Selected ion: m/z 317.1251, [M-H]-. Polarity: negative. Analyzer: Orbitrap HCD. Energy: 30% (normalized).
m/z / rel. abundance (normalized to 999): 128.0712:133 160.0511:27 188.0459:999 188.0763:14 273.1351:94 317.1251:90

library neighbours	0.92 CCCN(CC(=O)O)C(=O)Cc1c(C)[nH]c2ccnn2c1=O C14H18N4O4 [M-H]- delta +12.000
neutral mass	318.1328
formula	C15H18N4O4
smiles	C(=O)(Cc1c(C)nc2cc[nH]n2c1=O)N1CCCC(C(=O)O)C1
